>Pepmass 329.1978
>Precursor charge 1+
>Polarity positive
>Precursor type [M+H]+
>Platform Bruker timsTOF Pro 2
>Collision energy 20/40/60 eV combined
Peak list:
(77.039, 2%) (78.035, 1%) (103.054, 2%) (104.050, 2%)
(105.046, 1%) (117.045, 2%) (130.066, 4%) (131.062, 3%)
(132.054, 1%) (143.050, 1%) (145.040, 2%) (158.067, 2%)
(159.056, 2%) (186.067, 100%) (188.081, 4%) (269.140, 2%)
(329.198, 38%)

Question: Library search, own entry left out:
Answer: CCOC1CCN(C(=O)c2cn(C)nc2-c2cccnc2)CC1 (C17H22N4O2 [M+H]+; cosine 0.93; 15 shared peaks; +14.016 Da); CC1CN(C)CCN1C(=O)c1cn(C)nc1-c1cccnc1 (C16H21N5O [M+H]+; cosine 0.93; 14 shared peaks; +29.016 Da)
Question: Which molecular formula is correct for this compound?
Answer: C18H24N4O2
Question: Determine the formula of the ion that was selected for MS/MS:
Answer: C18H25N4O2+
Question: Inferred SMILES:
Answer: CCCOC1CCCN(C(=O)c2cn(C)nc2-c2cccnc2)C1
